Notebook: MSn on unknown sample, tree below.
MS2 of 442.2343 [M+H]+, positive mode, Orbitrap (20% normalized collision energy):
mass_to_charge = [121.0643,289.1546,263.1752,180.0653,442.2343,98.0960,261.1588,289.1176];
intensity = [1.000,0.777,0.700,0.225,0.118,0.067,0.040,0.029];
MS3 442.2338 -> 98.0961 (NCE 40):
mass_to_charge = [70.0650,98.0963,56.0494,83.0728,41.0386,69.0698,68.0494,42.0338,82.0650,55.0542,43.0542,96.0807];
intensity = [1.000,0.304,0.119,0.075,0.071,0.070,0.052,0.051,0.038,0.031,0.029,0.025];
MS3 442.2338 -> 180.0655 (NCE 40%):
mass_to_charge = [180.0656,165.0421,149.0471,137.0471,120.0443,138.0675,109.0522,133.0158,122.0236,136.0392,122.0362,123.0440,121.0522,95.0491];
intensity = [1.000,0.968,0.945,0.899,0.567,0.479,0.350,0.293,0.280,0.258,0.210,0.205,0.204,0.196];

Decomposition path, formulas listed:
C24H32N3O5+ -(C18H20N2O5)-> C6H12N+
C24H32N3O5+ -(C15H22N2O2)-> C9H10NO3+
Neutral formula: C24H31N3O5
Candidate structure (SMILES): c1c(OC)cc(NC(=O)N2CCCC(C)(C(=O)NCc3cccc(OC)c3)C2)cc1OC
Proper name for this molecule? N1-(3,5-DIMETHOXYPHENYL)-N3-[(3-METHOXYPHENYL)METHYL]-3-METHYLPIPERIDINE-1,3-DICARBOXAMIDE
